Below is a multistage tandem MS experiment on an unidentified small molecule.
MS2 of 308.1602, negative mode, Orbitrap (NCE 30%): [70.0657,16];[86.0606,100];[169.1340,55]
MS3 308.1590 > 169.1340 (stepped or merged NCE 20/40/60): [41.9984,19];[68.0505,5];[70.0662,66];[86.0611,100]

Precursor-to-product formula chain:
C13H21F3N3O2- -(C4H4F3NO)-> C9H17N2O-
Adduct: [M-H]-
Formula: C13H22F3N3O2
Smiles: CC(C)C(=O)N1CCCN(C(=O)NC(C)C(F)(F)F)CC1
